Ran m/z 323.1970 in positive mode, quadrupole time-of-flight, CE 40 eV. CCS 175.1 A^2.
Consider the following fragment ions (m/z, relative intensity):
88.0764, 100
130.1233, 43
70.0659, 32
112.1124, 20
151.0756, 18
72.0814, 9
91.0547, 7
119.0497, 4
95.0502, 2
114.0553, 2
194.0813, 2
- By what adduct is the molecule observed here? [M+H]+
- Provide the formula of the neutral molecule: C17H26N2O4
- Proposed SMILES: COc1cc(CCNC(=O)N2CCC(C)OC(C)C2)ccc1O
